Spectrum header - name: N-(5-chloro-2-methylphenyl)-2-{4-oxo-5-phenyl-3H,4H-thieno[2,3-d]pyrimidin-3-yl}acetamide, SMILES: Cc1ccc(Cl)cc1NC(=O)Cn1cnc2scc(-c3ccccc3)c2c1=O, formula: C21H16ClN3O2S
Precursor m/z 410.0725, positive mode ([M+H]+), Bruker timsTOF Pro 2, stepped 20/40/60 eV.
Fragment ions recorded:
**> 30 %** 410.0733 [C21H17ClN3O2S+] / 211.0332 [C12H7N2S+] / 229.0436 [C12H9N2OS+] / 241.0435 [C13H9N2OS+] / 269.0387 [C14H9N2O2S+]
**5–30 %** 184.0224 / 186.0379 / 212.0323
